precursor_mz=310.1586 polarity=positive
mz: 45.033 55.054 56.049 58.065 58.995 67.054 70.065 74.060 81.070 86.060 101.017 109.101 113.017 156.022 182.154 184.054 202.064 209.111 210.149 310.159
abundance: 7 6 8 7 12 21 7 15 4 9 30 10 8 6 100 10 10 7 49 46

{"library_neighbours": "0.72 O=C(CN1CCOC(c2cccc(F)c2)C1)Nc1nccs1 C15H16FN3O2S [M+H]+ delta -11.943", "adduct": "[M+H]+", "formula": "C15H23N3O2S", "precursor_ion": "C15H24N3O2S+", "fragments": "210.149 C12H20NO2+; 182.154 C11H20NO+; 101.017 C3H5N2S+", "smiles": "C1CN(CC(=O)Nc2nccs2)CC2(CCCCCC2)O1", "instrument": "Orbitrap ID-X, MSn scans merged into one pseudo-MS2", "collision_energy": "NCE 20/30/40/60 merged"}
